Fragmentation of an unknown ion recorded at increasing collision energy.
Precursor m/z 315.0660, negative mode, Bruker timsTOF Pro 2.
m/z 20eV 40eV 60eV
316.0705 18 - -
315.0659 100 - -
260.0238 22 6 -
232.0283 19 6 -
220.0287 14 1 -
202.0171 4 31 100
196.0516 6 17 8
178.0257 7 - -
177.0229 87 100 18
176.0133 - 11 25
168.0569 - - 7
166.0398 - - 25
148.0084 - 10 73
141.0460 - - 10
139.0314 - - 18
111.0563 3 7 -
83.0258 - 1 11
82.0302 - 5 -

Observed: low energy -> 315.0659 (C15H12ClN4O2-) base peak; high energy -> 202.0171 (C10H5ClN3-) base peak.
ADDUCT: [M-H]-
FORMULA: C15H13ClN4O2
SMILES: C#CCNC(=O)CNC(=O)c1c[nH]nc1-c1cccc(Cl)c1
